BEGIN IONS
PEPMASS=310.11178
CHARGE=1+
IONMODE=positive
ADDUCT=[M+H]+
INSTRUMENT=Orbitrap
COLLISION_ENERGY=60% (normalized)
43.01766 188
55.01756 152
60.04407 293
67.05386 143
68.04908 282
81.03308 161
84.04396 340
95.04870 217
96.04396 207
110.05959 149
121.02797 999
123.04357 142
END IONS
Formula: C11H19NO9
Smiles: CC(=O)NC1C(O)CC(O)(C(=O)O)OC1C(O)C(O)CO
Name: N-acetylneuraminic acid
Main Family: Hominidae
